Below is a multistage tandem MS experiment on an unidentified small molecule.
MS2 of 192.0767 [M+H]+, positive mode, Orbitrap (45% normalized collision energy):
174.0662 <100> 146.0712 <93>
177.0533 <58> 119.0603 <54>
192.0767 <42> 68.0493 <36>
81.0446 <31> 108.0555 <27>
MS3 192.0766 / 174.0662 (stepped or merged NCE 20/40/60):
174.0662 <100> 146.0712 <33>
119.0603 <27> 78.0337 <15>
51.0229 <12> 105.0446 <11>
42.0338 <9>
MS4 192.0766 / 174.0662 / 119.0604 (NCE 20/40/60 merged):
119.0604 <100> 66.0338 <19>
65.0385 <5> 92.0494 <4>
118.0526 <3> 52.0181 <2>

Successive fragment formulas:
C9H10N3O2+, minus H2O gives C9H8N3O+, minus C2HNO gives C7H7N2+
{"formula": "C9H9N3O2", "smiles": "Cc1cc2ncc(C(=O)O)c(C)n2n1", "name": "2,7-dimethylpyrazolo[1,5-a]pyrimidine-6-carboxylic acid"}
